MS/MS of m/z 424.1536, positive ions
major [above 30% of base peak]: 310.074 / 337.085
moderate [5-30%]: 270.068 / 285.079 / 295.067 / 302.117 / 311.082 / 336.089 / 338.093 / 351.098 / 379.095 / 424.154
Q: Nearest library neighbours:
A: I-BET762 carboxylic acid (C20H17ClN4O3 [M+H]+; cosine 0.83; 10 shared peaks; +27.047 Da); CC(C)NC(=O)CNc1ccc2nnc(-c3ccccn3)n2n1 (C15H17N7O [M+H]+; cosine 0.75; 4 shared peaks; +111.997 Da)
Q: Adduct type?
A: [M+H]+
Q: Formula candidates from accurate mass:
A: C22H22ClN5O2 (+0.3 ppm), C21H30NO2PS2 (+1.8 ppm), C24H22FNO5 (-4.4 ppm); 89 CHNOPSFCl formulas within 5 ppm
Q: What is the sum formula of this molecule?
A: C22H22ClN5O2
Q: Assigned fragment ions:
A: 379.095 C20H16ClN4O2+; 337.085 C18H14ClN4O+; 310.074 C17H13ClN3O+; 285.079 C16H14ClN2O+; 270.068 C16H13ClNO+
Q: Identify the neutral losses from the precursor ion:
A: C2H7N (dimethylamine or ethylamine) to 379.095
Q: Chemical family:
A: 1,4-benzodiazepines
Q: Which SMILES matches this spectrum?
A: CCNC(=O)CC1N=C(c2ccc(Cl)cc2)c2cc(OC)ccc2-n2c(C)nnc21
Q: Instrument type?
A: Orbitrap ID-X
Q: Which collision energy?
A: 45% (normalized)
